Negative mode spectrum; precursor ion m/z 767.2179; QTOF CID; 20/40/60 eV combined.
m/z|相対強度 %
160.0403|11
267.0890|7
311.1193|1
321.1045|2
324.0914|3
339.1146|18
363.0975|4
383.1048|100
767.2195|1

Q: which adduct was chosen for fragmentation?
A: [2M-H]-
Q: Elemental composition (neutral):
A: C20H17FN2O5
Q: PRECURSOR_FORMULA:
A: C40H33F2N4O10-
Q: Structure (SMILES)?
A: CC1Oc2c(cccc2C(=O)N2CCc3c(F)ccc(C(=O)O)c3C2)NC1=O
